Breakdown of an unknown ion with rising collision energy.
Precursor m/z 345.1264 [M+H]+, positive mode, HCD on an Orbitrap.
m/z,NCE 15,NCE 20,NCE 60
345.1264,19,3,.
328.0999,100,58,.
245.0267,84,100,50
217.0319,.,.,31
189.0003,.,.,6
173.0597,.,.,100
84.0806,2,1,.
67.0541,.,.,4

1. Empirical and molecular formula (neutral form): C18H20N2O3S
2. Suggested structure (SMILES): NC(CNC(=O)c1ccc(-c2ccc3c(c2)OCCO3)s1)C1CC1
